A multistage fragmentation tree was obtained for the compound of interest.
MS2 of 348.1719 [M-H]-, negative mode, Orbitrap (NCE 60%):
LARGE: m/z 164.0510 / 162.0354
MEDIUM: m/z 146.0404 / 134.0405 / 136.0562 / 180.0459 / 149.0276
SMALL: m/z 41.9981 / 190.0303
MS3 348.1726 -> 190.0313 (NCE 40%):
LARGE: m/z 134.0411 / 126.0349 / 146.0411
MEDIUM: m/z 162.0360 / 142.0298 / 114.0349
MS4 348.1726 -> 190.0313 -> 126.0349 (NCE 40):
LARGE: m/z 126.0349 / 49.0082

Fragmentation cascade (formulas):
C18H23FN3O3- -(C8H18N2O)-> C10H5FNO2- -(CHFO2)-> C9H4N-
{"formula": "C18H24FN3O3", "smiles": "CC1(C)CN(CCNC(=O)C2CC(=O)Nc3cc(F)ccc32)CCO1"}
